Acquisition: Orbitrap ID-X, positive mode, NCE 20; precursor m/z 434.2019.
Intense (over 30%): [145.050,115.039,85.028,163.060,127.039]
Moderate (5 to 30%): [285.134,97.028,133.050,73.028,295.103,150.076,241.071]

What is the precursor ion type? [M+NH4]+. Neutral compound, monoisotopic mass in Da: 416.1682. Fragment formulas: 285.134 C14H21O6+, 163.060 C6H11O5+, 145.050 C6H9O4+, 133.050 C5H9O4+, 127.039 C6H7O3+, 115.039 C5H7O3+, 97.028 C5H5O2+, 85.028 C4H5O2+. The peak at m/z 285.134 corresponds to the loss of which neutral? C5H11NO4. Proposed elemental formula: C19H28O10. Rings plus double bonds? 6. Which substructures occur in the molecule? alcohol; glycoside; benzene ring. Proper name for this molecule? Phenethyl 2-O-(beta-D-xylopyranosyl)-beta-D-glucopyranoside. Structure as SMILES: OC1C(O)COC(OC2C(OCCc3ccccc3)OC(CO)C(O)C2O)C1O.
